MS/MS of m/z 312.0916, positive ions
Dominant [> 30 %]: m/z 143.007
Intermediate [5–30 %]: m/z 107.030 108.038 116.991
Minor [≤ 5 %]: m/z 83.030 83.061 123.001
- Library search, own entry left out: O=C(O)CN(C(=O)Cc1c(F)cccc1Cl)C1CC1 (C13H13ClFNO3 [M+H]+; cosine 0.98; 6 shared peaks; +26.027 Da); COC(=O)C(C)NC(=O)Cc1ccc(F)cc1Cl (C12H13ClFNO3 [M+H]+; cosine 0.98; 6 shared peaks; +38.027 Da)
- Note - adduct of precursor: [M+H]+
- Which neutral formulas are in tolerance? C15H19ClNO2P (+0.4 ppm), C9H12F3N5O4 (+0.6 ppm), C11H16ClF2N3O3 (-1.6 ppm), C14H15ClFN3O2 (+2.1 ppm), C9H15F2N5O3S (-6.6 ppm); 52 CHNOPSFCl formulas within 10 ppm
- What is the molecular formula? C14H15ClFN3O2
- Annotated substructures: lactam, tertiary amine, benzene ring, piperazine, aryl fluoride, aryl chloride
- Identify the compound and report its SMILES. O=C1NCC2CN(Cc3cc(F)ccc3Cl)CCN2C1=O
- Common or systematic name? 8-[(2-chloro-5-fluorophenyl)methyl]-octahydro-1H-[1,4]diazino[1,2-a]pyrazine-3,4-dione
- Which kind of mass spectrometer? Bruker timsTOF Pro 2
- Which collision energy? 60 eV
- Collision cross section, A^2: 170.9
